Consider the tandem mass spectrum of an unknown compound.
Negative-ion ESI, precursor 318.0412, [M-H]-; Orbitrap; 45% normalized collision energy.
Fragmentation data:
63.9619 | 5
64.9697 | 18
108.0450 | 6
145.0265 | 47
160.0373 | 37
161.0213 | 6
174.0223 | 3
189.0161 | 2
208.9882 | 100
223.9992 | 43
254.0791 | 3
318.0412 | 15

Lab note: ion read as [M-H]-, so M = 318.0412 + 1.0073 = 319.0485 Da.
32 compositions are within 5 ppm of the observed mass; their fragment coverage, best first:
C11H9N7O3S -0.9 ppm, 100%
C13H12F3NO3S -1.6 ppm, 100%
C8H18NO8PS -1.9 ppm, 100%
C7H13F3N5O2PS +1.6 ppm, 99%
The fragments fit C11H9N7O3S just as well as C13H12F3NO3S, but the true formula is C13H12F3NO3S (-1.6 ppm, RDBE 7).
Main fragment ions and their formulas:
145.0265 C7H4F3-, loss of C6H7NO3S
108.0450 C6H6NO-, loss of C7H5F3O2S
64.9697 HO2S-, loss of C13H10F3NO
63.9619 O2S-, loss of C13H11F3NO
Best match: O=S(=O)(NCCc1ccoc1)c1cccc(C(F)(F)F)c1 [C13H12F3NO3S]
